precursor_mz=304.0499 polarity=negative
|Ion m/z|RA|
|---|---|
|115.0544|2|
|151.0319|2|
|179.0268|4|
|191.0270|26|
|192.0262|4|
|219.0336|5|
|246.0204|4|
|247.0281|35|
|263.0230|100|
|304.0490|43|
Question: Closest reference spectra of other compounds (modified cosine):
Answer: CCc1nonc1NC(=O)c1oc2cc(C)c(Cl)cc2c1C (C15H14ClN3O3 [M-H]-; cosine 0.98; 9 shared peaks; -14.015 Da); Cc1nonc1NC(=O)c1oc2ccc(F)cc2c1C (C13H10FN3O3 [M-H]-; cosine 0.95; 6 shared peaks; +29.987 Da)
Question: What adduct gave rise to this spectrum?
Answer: [M-H]-
Question: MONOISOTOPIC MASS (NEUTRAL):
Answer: 305.0567
Question: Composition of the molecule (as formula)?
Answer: C14H12ClN3O3
Question: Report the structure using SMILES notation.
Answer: Cc1cc2oc(C(=O)Nc3nonc3C)c(C)c2cc1Cl
Question: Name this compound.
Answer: 5-chloro-3,6-dimethyl-N-(4-methyl-1,2,5-oxadiazol-3-yl)-1-benzofuran-2-carboxamide
Question: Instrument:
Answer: Bruker timsTOF Pro 2
Question: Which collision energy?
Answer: 20/40/60 eV combined
Question: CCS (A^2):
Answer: 171.5
